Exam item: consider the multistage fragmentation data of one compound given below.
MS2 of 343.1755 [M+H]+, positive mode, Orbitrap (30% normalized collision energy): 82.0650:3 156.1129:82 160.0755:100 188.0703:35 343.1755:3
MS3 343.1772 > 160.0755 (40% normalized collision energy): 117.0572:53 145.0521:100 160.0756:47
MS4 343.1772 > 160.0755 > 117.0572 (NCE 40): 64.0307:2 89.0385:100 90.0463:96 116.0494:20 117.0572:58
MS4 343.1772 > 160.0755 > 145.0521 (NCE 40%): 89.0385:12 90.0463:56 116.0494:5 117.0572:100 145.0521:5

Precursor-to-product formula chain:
C18H23N4O3+ -(C8H13N3O2)-> C10H10NO+ -(C2H3O)-> C8H7N+
C18H23N4O3+ -(C8H13N3O2)-> C10H10NO+ -(CH3)-> C9H7NO+
Give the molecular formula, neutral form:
C18H22N4O3
Can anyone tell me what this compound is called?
(3aR,7aS)-5-[2-(5-methoxy-1H-indol-3-yl)acetyl]-1-methyl-octahydro-1H-imidazo[4,5-c]pyridin-2-one
Structure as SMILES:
N1C(=O)N(C)C2CCN(C(=O)Cc3c[nH]c4ccc(OC)cc34)CC12
